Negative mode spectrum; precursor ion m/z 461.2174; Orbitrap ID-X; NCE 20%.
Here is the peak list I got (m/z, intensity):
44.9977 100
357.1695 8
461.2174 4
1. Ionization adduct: [M+HCOO]-
2. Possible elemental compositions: C19H33ClN4O4 (+0.4 ppm), C24H32O6 (-1.7 ppm), C20H33F5OS (+4.7 ppm), C25H28N4O2 (-4.9 ppm); 51 CHNOPSFCl formulas within 5 ppm
3. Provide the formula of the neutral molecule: C24H32O6
4. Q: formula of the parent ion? C25H33O8-
5. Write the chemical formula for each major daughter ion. 357.1695 C21H25O5-
6. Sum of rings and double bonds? 9
7. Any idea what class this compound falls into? Lipids and lipid-like molecules > Steroids and steroid derivatives > Hydroxysteroids
8. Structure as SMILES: CC1(C)OC2CC3C4CCC5=CC(=O)C=CC5(C)C4C(O)CC3(C)C2(C(=O)CO)O1
9. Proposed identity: Desonide
